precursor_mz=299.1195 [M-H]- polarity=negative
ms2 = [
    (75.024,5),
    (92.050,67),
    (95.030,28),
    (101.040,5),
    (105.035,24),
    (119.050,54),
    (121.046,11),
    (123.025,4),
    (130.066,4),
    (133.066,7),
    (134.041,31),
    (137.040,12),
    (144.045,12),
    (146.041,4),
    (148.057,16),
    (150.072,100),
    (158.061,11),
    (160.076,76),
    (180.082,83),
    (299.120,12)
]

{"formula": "C17H17FN2O2", "groups": "urea, benzene ring, morpholine, aryl fluoride", "smiles": "O=C(Nc1ccccc1)N1CCOC(c2ccc(F)cc2)C1", "instrument": "Orbitrap ID-X, MSn scans merged into one pseudo-MS2", "collision_energy": "NCE 20/30/40/60 merged"}
